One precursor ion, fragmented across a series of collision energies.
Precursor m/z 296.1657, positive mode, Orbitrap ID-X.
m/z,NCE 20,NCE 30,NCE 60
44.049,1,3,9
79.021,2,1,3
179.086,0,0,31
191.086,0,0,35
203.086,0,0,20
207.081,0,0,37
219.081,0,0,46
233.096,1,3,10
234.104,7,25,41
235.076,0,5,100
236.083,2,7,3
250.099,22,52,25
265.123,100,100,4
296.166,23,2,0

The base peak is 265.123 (C18H17O2+) when the collision energy is low and 235.076 (C16H11O2+) when it is high.
Question: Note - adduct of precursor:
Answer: [M+H]+
Question: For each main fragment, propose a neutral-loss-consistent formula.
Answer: 265.123 C18H17O2+, 250.099 C17H14O2+, 235.076 C16H11O2+, 234.104 C17H14O+, 233.096 C17H13O+, 219.081 C16H11O+, 207.081 C15H11O+, 203.086 C16H11+
Question: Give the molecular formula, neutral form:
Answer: C19H21NO2
Question: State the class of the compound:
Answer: Alkaloids and derivatives / Aporphines
Question: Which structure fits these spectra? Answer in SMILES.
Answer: COc1cc2c3c(c1OC)-c1ccccc1CC3N(C)CC2
Question: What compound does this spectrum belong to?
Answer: Nuciferine
Question: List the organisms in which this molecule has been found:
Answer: Nelumbo nucifera, Colubrina faralaotra and others
